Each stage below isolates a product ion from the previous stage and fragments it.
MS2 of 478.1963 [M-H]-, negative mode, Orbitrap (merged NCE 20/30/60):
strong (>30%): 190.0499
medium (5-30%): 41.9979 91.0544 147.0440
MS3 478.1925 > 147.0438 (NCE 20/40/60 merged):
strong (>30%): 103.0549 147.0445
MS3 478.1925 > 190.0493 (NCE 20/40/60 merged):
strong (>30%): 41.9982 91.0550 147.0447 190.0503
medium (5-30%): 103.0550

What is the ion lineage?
C27H26F2N3O3- -(C20H21F2O2)-> C7H5N3O-
Formula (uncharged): C27H27F2N3O3
Connectivity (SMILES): O=C(O)C(Cc1ccccc1)NC(=O)N1CCN(C(c2ccc(F)cc2)c2ccc(F)cc2)CC1
